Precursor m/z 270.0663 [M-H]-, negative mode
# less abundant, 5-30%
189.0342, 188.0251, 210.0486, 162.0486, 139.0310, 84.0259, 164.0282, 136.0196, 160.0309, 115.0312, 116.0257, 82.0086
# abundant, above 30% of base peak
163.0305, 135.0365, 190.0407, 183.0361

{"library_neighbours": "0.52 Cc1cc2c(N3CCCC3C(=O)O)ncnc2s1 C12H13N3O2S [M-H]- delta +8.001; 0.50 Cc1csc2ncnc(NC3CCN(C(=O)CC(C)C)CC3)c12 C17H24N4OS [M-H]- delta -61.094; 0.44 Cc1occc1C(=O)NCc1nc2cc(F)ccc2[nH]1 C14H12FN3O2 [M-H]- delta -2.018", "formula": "C12H9F4N3", "groups": "benzene ring, pyrimidine, trifluoromethyl, aryl fluoride", "smiles": "Fc1ccc2ncnc(NC3CC3C(F)(F)F)c2c1", "name": "6-fluoro-N-[(1R,2R)-2-(trifluoromethyl)cyclopropyl]quinazolin-4-amine", "instrument": "Bruker timsTOF Pro 2", "collision_energy": "60 eV", "ccs": "161.8"}
